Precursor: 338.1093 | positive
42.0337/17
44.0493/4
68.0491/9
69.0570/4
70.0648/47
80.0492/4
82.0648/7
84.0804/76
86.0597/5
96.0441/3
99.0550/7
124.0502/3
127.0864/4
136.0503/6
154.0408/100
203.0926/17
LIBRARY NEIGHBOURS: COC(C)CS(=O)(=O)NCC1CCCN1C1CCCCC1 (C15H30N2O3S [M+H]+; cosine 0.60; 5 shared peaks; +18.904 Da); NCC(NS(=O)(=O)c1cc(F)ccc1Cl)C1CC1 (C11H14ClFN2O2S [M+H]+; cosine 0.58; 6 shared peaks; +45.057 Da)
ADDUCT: [M+H]+
FORMULA: C11H17F2N5O3S
PRECURSOR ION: C11H18F2N5O3S+
DIAGNOSTIC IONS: 70.0648 = pyrrolinium (proline/pyrrolidine immonium)
SMILES: CNS(=O)(=O)C1CCN(C(=O)Nc2cnn(C)c2C(F)F)C1
NAME: N-[5-(difluoromethyl)-1-methyl-1H-pyrazol-4-yl]-3-(methylsulfamoyl)pyrrolidine-1-carboxamide
INSTRUMENT: Orbitrap ID-X
COLLISION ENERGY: NCE 60%
